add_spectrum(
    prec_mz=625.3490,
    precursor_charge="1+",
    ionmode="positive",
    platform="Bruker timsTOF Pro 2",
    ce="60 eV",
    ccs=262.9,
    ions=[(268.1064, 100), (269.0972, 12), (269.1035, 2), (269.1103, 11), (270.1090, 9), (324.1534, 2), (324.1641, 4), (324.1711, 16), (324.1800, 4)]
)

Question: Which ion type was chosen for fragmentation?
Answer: [2M+Na]+
Question: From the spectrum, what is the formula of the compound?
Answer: C17H23N3O2
Question: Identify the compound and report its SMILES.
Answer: c1(C(=O)N(C)Cc2nccn2C)ccc(OC(C)(C)C)cc1
